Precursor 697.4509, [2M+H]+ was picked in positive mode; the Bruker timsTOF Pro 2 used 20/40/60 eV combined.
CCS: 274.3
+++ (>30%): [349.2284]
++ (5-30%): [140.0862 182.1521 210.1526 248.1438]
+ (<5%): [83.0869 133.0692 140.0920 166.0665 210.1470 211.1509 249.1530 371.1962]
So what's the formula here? C20H29FN2O2
Q: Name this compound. 4-(2,2-dimethylpropanamido)-N-[2-(3-fluorophenyl)ethyl]cyclohexane-1-carboxamide
Give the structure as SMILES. CC(C)(C)C(=O)NC1CCC(C(=O)NCCc2cccc(F)c2)CC1
